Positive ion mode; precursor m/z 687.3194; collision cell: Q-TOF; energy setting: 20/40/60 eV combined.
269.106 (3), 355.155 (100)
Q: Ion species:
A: [2M+Na]+
Q: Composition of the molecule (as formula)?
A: C17H21FN4O2
Q: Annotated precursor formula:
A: C34H42F2N8NaO4+
Q: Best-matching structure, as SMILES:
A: COCc1n[nH]c(C2CCCCN2C(=O)Cc2ccccc2F)n1
Q: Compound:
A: 2-(2-fluorophenyl)-1-{2-[3-(methoxymethyl)-1H-1,2,4-triazol-5-yl]piperidin-1-yl}ethan-1-one
